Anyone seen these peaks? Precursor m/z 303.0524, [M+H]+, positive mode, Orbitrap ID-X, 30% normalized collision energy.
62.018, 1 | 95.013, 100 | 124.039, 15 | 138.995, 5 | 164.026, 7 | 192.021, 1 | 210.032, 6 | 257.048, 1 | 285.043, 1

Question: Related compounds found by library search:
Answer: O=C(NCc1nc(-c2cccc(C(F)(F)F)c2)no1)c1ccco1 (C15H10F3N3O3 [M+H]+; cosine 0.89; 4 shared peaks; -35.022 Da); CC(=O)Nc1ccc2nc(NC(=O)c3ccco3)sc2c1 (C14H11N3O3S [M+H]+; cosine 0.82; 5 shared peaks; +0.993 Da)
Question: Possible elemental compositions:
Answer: C11H9F3N4OS (+0.7 ppm), C9H12ClN6O2P (+1.1 ppm), C15H11ClN2O3 (-2.3 ppm), C8H11ClN8OS (-4.6 ppm); 33 CHNOPSFCl formulas within 5 ppm
Question: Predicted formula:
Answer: C15H11ClN2O3
Question: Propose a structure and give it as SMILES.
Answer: O=C(NCc1cc(-c2ccc(Cl)cc2)on1)c1ccco1
